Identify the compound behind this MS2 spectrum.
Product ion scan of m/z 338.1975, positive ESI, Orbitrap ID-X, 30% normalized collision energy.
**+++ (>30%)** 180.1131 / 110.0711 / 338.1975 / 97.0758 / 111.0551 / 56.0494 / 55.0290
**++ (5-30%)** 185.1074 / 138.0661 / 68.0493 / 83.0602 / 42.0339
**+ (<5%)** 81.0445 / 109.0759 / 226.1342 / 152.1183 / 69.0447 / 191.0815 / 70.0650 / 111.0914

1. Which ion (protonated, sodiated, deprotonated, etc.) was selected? [M+H]+
2. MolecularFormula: C19H23N5O
3. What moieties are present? tertiary amine; benzene ring; imidazole
4. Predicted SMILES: n1oc(CN2CC(n3c(C4CC4)nc4ccccc43)C2)nc1C(C)C
